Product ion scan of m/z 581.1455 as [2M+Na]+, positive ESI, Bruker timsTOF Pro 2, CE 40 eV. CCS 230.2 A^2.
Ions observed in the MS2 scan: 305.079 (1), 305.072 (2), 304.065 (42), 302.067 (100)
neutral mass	279.0775
formula	C13H14ClN3O2
